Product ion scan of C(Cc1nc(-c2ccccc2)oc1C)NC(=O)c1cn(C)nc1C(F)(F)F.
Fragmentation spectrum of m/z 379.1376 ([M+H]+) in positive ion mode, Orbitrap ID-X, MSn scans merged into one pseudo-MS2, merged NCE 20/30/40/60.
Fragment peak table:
peak 43.0178 7
peak 55.0541 17
peak 83.0490 39
peak 104.0493 5
peak 105.0333 3
peak 177.0270 64
peak 186.0913 100
peak 276.0957 2
peak 379.1371 23
